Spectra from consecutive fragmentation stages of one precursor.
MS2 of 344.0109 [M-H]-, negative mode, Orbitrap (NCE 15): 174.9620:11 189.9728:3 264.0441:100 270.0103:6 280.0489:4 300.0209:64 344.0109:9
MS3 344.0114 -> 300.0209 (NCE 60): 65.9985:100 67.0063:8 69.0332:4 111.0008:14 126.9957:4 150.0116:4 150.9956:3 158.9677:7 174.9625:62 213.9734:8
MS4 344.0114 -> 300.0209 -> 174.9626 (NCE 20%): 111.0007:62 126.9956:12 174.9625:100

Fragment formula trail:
C12H11ClN3O5S- -(CO2)-> C11H11ClN3O3S- -(C5H7N3O)-> C6H4ClO2S-
1. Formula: C12H12ClN3O5S
2. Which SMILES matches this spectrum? COc1cc(NS(=O)(=O)c2ccc(C(=O)O)c(Cl)c2)nn1C
